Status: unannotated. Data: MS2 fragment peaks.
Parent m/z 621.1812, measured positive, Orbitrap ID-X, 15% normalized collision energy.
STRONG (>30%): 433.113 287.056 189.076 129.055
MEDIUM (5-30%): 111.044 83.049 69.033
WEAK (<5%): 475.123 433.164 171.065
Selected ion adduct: [M+H]+
Uncharged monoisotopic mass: 620.1741
Molecular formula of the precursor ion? C29H33O15+
Q: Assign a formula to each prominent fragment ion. 433.113 C21H21O10+; 287.056 C15H11O6+; 189.076 C8H13O5+; 129.055 C6H9O3+; 111.044 C6H7O2+; 83.049 C5H7O+; 69.033 C4H5O+
m/z 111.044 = C6H7O2+
Loss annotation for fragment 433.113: C8H12O5
Which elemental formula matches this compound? C29H32O15
Calc. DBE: 14
Compound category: Flavonoid glycosides
Assign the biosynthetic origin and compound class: Shikimates and Phenylpropanoids > Flavonoids
Please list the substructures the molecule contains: ester; phenol; alcohol; glycoside; benzene ring
Best-matching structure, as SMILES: CC(=O)OC1C(C)OC(Oc2c(-c3ccc(O)cc3)oc3cc(OC4OC(C)C(O)C(O)C4O)cc(O)c3c2=O)C(O)C1O
